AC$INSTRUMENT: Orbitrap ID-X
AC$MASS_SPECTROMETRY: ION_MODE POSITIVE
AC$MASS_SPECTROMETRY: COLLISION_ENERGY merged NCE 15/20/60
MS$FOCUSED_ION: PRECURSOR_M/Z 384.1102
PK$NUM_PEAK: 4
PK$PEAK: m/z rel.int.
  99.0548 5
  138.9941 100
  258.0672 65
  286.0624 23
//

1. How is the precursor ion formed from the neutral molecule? [M+H]+
2. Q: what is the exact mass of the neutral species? 383.1037
3. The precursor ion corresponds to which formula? C20H19ClN3O3+
4. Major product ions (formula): 286.0624 C16H13ClNO2+; 258.0672 C15H13ClNO+; 138.9941 C7H4ClO+; 99.0548 C4H7N2O+
5. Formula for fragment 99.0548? C4H7N2O+
6. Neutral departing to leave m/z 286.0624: C4H6N2O
7. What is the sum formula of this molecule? C20H18ClN3O3
8. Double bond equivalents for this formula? 13
9. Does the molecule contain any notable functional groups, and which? amide; benzene ring; aryl chloride
10. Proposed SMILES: Cc1cc(NC(=O)C(Cc2ccccc2)NC(=O)c2ccccc2Cl)no1
